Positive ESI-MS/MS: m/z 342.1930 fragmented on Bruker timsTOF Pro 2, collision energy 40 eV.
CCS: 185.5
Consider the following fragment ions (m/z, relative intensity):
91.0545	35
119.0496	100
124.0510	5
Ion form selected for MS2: [M+H]+
Computed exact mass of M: 341.1852
Precursor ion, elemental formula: C18H24N5O2+
What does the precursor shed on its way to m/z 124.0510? C13H18N2O
What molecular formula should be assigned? C18H23N5O2
Groups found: amide; urea; benzene ring; piperidine; pyrazole
Identify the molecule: N-(1-methyl-1H-pyrazol-4-yl)-4-(2-methylbenzamido)piperidine-1-carboxamide
SMILES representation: Cc1ccccc1C(=O)NC1CCN(C(=O)Nc2cnn(C)c2)CC1
